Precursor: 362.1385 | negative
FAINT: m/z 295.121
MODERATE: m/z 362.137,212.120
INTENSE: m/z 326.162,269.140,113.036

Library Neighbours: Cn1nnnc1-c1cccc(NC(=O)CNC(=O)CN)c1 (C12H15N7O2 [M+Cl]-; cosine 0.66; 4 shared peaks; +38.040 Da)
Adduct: [M+Cl]-
Neutral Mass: 327.1695
Formula: C17H21N5O2
Fragments: 326.162 C17H20N5O2-, 269.140 C15H17N4O-, 212.120 C13H14N3-, 113.036 C4H5N2O2-
Neutral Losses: ClH (hydrogen chloride) to 326.162
Smiles: C1CCCn2c1cnc2-c1ccc(NC(=O)CNC(=O)NC)cc1
Instrument: Bruker timsTOF Pro 2
Collision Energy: 20 eV
Ccs: 198.1
